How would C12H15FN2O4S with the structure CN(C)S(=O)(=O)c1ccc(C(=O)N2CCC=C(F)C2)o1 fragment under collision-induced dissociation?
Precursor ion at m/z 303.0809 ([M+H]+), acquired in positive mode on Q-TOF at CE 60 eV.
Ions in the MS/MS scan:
mass | Relative
82.0660 | 100
95.0133 | 18
80.0503 | 12
110.0608 | 12
100.0564 | 8
92.0169 | 5
109.0453 | 4
91.0547 | 4
